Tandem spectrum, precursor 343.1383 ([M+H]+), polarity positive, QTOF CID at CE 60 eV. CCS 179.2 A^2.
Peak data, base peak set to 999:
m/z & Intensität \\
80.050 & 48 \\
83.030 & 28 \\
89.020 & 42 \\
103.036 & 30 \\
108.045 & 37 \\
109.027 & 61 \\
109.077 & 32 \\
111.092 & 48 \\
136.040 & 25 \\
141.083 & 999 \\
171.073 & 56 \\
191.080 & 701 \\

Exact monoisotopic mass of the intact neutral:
342.1304
Determine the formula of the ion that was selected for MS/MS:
C15H18F3N4O2+
Can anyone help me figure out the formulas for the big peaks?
191.080 C8H10F3N2+, 171.073 C8H9F2N2+, 111.092 C6H11N2+, 108.045 C6H6NO+, 80.050 C5H6N+
How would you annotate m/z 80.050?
C5H6N+
Which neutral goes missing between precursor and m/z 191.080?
C7H8N2O2
What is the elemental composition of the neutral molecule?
C15H17F3N4O2
Rings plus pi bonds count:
8
Substructures:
amide, pyrazole, trifluoromethyl
Compound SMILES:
Cc1nn(C)c(C)c1C(NC(=O)c1ncoc1C1CC1)C(F)(F)F
Identity:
5-cyclopropyl-N-[2,2,2-trifluoro-1-(1,3,5-trimethyl-1H-pyrazol-4-yl)ethyl]-1,3-oxazole-4-carboxamide
